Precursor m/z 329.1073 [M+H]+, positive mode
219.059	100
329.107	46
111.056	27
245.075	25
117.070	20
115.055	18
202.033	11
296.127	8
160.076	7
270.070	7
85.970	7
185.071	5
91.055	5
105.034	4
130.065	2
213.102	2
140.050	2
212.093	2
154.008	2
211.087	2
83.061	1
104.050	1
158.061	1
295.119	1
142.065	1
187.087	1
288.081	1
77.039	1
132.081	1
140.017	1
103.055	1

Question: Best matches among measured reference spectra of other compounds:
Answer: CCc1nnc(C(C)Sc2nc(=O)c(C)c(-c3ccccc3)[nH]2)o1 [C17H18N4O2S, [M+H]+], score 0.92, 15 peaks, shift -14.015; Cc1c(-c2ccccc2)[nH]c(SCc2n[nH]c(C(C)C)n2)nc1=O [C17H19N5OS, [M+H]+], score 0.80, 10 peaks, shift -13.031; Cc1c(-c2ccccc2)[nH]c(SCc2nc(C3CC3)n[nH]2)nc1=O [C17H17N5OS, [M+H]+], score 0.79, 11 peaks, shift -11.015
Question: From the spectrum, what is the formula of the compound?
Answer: C16H16N4O2S
Question: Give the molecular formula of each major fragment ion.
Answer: 245.075 C13H13N2OS+, 219.059 C11H11N2OS+, 202.033 C11H8NOS+, 185.071 C11H9N2O+, 111.056 C5H7N2O+
Question: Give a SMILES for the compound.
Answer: Cc1nnc(C(C)Sc2nc(=O)c(C)c(-c3ccccc3)[nH]2)o1
Question: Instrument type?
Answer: Bruker timsTOF Pro 2
Question: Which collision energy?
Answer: 20/40/60 eV combined
Question: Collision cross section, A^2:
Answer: 174.3
